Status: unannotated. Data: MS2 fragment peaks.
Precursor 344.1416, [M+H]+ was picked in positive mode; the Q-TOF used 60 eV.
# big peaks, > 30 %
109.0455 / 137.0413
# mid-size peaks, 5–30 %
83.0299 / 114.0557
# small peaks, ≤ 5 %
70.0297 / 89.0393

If [M+H]+ is correct, the neutral compound is 344.1416 - 1.0073 = 343.1343 Da.
59 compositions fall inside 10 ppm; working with C18H18FN3O3 (+3.2 ppm; RDBE 11).
Key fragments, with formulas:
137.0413 C8H6FO+, loss of C10H13N3O2
114.0557 C5H8NO2+, loss of C13H11FN2O
109.0455 C7H6F+, loss of C11H13N3O3; fluorobenzyl
70.0297 C3H4NO+, loss of C15H15FN2O2
Product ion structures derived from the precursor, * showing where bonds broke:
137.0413 *C(=O)c1ccc(C)c(F)c1
114.0557 *C(=O)N1CCOCC1
109.0455 *c1ccc(C)c(F)c1
These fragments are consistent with 3-fluoro-4-methyl-N-[5-(morpholine-4-carbonyl)pyridin-2-yl]benzamide, C18H18FN3O3 (Fc1cc(C(=O)Nc2ccc(C(=O)N3CCOCC3)cn2)ccc1C).
